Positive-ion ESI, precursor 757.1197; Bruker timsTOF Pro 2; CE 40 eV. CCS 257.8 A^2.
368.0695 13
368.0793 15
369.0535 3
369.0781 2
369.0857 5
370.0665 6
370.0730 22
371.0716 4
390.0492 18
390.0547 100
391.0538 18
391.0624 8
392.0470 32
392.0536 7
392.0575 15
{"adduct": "[2M+Na]+", "formula": "C17H18ClNO4S", "rdbe": "9"}
